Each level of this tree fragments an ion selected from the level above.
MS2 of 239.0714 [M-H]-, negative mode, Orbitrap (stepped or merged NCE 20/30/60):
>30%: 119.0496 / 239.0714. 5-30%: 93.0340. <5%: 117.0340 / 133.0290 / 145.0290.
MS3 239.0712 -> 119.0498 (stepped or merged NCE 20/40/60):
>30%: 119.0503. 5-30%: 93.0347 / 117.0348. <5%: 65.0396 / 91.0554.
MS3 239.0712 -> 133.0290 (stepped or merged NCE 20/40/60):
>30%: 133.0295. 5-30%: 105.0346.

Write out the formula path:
C15H11O3- -(C7H4O2)-> C8H7O-
C15H11O3- -(C7H6O)-> C8H5O2-
Neutral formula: C15H12O3
SMILES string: O=C1CC(O)(c2ccccc2)Oc2ccccc21
What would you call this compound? 2-hydroxyflavanone
